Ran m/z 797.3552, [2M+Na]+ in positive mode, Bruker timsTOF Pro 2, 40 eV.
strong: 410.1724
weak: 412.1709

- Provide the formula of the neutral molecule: C20H26ClN5O
